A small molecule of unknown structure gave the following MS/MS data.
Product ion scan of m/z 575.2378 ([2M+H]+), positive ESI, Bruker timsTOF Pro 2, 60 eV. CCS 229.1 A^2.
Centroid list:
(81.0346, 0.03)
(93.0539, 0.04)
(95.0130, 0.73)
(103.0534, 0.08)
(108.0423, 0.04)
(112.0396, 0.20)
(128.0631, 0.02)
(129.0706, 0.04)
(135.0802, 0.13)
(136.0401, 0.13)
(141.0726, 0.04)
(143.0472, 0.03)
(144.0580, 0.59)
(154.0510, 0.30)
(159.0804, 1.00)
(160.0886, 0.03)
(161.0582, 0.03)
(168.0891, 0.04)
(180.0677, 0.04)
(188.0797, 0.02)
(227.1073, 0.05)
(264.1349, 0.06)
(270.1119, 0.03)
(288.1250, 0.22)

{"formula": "C16H17NO4", "smiles": "COc1cccc(C2CC(O)CN2C(=O)c2ccco2)c1"}
